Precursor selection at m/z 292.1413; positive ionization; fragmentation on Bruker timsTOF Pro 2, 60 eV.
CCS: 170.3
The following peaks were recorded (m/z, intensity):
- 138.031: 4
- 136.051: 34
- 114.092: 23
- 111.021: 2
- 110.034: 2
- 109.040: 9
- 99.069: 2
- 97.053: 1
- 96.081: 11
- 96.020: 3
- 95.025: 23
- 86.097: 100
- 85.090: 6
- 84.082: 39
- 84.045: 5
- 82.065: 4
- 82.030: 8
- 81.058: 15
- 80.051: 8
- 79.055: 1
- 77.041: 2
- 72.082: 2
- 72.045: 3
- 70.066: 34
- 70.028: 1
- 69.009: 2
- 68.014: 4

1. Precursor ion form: [M+H]+
2. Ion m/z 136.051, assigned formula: C6H6N3O+
3. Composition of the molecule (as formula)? C13H17N5O3
4. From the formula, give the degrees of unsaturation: 8
5. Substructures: methoxy; tertiary amine; morpholine; pyrimidine
6. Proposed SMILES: COc1cc(-c2noc(C3CN(C)CC(C)O3)n2)ncn1
7. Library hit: (2R,6R)-2-[3-(6-methoxypyrimidin-4-yl)-1,2,4-oxadiazol-5-yl]-4,6-dimethylmorpholine
